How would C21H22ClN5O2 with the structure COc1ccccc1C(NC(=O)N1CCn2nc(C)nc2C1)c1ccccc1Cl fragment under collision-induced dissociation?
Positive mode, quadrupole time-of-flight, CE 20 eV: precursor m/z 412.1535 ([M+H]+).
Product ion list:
#m/z;norm. int. %;label
125.0156;18.0;C7H6Cl+
231.0576;100.0;C14H12ClO+
304.0960;6.0;C14H15ClN5O+
412.1538;8.0;C21H23ClN5O2+
CCS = 199.3
